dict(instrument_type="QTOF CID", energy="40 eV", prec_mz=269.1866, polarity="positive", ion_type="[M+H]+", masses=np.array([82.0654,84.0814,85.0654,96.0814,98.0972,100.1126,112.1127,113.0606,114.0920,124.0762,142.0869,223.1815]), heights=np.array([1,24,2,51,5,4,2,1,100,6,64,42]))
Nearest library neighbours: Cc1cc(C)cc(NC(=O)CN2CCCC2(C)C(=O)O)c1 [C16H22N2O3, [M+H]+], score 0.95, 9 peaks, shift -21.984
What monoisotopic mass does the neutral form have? 268.1787
Which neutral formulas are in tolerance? C11H25FN2O4 (-1.9 ppm), C14H24N2O3 (+2.4 ppm), C8H25N6O2P (+6.2 ppm); 10 CHNOPSFCl formulas within 10 ppm
Which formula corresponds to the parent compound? C14H24N2O3
What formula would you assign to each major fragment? 142.0869 C7H12NO2+, 114.0920 C6H12NO+, 96.0814 C6H10N+
Interpret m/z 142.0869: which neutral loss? C7H13NO
Predicted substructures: carboxylic acid, amide, tertiary amine, piperidine, pyrrolidine
Structure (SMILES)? N1(C(=O)CN2CCCC2(C)C(=O)O)CCC(C)CC1
